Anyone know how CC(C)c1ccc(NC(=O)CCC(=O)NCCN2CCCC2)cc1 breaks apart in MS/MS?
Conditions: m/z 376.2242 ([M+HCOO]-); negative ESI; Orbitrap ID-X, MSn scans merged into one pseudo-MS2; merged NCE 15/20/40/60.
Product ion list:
{"mz": [195.1135, 134.0973, 167.1188, 330.2177, 44.9976, 55.0188, 70.0298, 41.9984], "i": [100, 40, 29, 17, 9, 8, 4, 4], "ann": ["C10H15N2O2-", "C9H12N-", "C9H15N2O-", "C19H28N3O2-", "", "C3H3O-", "C3H4NO-", "CNO-"]}
